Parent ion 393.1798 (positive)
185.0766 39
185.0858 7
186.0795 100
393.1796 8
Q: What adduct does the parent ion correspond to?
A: [M+NH4]+
Q: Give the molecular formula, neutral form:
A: C18H22ClN5O2
Q: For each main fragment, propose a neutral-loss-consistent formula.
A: 186.0795 C8H13ClN3+; 185.0858 C9H14ClN2+
Q: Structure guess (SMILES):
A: O=C(NC1CC(Cn2cc(Cl)cn2)CC1O)c1cnc2c(n1)CCCC2
Q: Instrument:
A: Bruker timsTOF Pro 2
Q: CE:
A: 20 eV
Q: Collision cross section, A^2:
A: 204.0
